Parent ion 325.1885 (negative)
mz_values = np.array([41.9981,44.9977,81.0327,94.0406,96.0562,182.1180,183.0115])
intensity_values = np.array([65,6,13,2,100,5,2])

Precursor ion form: [M+HCOO]-. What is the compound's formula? C14H24N4O2. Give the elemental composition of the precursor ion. C15H25N4O4-. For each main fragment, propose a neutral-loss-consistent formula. 182.1180 C10H16NO2-; 96.0562 C4H6N3-; 81.0327 C3H3N3-; 41.9981 CNO-. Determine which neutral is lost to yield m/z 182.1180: C5H9N3O2. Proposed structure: Cn1nccc1NC(=O)NC(C)(CO)C1CCCCC1. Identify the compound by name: 1-(2-cyclohexyl-1-hydroxypropan-2-yl)-3-(1-methyl-1H-pyrazol-5-yl)urea. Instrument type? Orbitrap ID-X. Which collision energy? NCE 60%.
